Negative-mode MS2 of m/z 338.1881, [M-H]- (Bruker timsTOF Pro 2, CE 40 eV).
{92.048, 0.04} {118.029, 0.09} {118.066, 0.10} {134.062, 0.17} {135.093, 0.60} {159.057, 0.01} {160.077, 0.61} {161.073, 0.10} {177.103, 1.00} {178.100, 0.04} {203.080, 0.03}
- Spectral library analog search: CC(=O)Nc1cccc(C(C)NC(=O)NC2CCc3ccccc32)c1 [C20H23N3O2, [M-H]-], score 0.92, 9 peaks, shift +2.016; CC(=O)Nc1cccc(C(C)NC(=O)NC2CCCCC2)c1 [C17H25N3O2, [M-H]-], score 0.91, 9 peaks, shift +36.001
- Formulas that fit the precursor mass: C14H31Cl2N5 (-0.8 ppm), C20H25N3O2 (+2.1 ppm), C17H29ClF3N (+3.9 ppm), C13H30FN5S2 (+8.0 ppm), C10H29N9S2 (-9.9 ppm); 30 CHNOPSFCl formulas within 10 ppm
- Which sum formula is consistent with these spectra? C20H25N3O2
- Major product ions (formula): 177.103 C10H13N2O-, 161.073 C9H9N2O-, 160.077 C10H10NO-, 135.093 C8H11N2-, 134.062 C8H8NO-
- Can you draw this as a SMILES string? CC(=O)Nc1cccc(C(C)NC(=O)NC(C)c2ccc(C)cc2)c1
